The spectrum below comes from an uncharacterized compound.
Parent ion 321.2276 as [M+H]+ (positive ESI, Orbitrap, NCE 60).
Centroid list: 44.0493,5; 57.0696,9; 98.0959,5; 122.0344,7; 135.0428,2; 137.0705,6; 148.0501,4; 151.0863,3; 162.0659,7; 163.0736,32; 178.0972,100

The [M+H]+ assignment implies a neutral mass of 321.2276 - 1.0073 = 320.2203 Da.
The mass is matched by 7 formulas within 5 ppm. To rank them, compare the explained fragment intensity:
C17H28N4O2 -2.8 ppm, 99%
C12H29ClN8 -0.1 ppm, 71%
C10H25FN10O +2.0 ppm, 29%
C15H27F3N4 +4.8 ppm, 11%
Only C17H28N4O2 explains m/z 148.0501, assigning it to C7H6N3O+; C12H29ClN8 does not.
The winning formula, C17H28N4O2, shows a -2.8 ppm deviation and RDBE 6.
The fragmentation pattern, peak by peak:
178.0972 C9H12N3O+, loss of C8H17NO
163.0736 C8H9N3O+, loss of C9H20NO
162.0659 C8H8N3O+, loss of C9H21NO
137.0705 C7H9N2O+, loss of C10H20N2O
122.0344 C5H4N3O+, loss of C12H25NO
57.0696 C4H9+, loss of C13H20N4O2; butyl cation
44.0493 C2H6N+, loss of C15H23N3O2
Product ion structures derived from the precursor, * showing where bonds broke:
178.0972 *C(=O)Nc1cnc(C(C)(C)C)nc1
137.0705 *CC1CCCN(C(=O)N*)C1
122.0344 *C(=O)Nc1cnc(*)nc1
57.0696 *C(C)(C)C
The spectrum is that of N-(2-tert-butylpyrimidin-5-yl)-3-(ethoxymethyl)piperidine-1-carboxamide, C17H28N4O2, SMILES CCOCC1CCCN(C(=O)Nc2cnc(C(C)(C)C)nc2)C1.
